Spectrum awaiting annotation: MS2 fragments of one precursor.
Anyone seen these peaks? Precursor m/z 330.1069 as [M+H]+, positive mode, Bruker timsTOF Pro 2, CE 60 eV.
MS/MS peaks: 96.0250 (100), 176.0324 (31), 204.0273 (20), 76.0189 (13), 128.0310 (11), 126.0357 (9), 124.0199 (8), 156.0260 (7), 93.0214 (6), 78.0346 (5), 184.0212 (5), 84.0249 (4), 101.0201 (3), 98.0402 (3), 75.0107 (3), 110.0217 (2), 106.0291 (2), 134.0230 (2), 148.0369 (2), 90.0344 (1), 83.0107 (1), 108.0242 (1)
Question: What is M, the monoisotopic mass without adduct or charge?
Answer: 329.0987
Question: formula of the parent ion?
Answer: C14H15F3N3O3+
Question: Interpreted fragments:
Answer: 204.0273 C8H5F3NO2+, 176.0324 C7H5F3NO+, 156.0260 C7H4F2NO+, 128.0310 C6H4F2N+, 93.0214 C5H3NO+
Question: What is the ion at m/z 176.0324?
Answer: C7H5F3NO+
Question: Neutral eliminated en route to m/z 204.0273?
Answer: C6H10N2O
Question: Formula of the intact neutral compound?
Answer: C14H14F3N3O3
Question: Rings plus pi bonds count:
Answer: 8
Question: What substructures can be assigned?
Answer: amide, pyridine, trifluoromethyl
Question: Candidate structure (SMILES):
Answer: Cc1cc(CN(C)C(=O)c2cccnc2OCC(F)(F)F)no1
Question: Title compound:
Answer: N-methyl-N-[(5-methyl-1,2-oxazol-3-yl)methyl]-2-(2,2,2-trifluoroethoxy)pyridine-3-carboxamide
